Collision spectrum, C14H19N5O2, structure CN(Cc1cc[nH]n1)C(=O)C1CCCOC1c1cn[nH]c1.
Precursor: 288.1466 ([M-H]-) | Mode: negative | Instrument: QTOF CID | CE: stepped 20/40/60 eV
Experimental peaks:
above 30% of base peak: m/z 151.088 [C8H11N2O-], 208.110 [C10H14N3O2-]
5-30%: m/z 106.056, 178.099 [C9H12N3O-], 288.147 [C14H18N5O2-]
below 5%: m/z 95.026 [C4H3N2O-], 121.077 [C7H9N2-], 133.077 [C8H9N2-], 258.137 [C13H16N5O-]
CCS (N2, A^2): 164.7
